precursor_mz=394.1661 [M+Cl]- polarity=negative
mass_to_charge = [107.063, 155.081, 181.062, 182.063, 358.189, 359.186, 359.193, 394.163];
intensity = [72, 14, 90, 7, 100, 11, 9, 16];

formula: C18H25N5O3
smiles: Cc1cnccc1NC(=O)NC(c1nc(C(C)C)no1)C1CCOCC1
instrument: Bruker timsTOF Pro 2
collision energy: 20/40/60 eV combined
ccs: 201.0
